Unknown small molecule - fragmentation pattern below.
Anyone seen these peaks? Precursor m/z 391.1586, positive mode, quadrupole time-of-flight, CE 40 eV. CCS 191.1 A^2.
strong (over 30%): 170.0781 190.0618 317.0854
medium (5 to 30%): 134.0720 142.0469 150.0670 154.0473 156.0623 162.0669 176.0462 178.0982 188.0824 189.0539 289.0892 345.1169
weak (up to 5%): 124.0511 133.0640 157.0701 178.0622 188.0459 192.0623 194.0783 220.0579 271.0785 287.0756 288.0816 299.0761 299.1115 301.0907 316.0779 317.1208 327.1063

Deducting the [M+H]+ adduct from the precursor gives 391.1586 - 1.0073 = 390.1513 Da.
Elemental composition C19H20F2N4O3 (+2.5 ppm, RDBE 11), picked from 126 formulas within 10 ppm.
Here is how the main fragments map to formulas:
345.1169 C17H15F2N4O2+, loss of ethanol (C2H6O)
317.0854 C15H11F2N4O2+, loss of C4H10O
289.0892 C14H11F2N4O+, loss of C5H10O2
188.0824 C10H10N3O+, loss of C9H11F2NO2
188.0459 C9H6N3O2+, loss of C10H15F2NO
170.0781 C9H10F2N+, loss of C10H11N3O3
156.0623 C8H8F2N+, loss of C11H13N3O3
154.0473 C8H6F2N+, loss of C11H15N3O3
142.0469 C7H6F2N+, loss of C12H15N3O3
Fragment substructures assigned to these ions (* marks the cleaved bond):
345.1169 *C(=O)c1c(C)nn2c(=O)cc(CN(CC)c3ccc(F)c(F)c3)[nH]c12
317.0854 *C(=O)c1c(C)nn2c(=O)cc(CN(*)c3ccc(F)c(F)c3)[nH]c12
289.0892 *c1c(C)nn2c(=O)cc(CN(*)c3ccc(F)c(F)c3)[nH]c12
188.0459 *Cc1cc(=O)n2nc(C)c(C(*)=O)c2[nH]1
The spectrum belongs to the C19H20F2N4O3 compound Cc1nn2c(=O)cc(CN(CC)c3ccc(F)c(F)c3)[nH]c2c1C(=O)OCC.
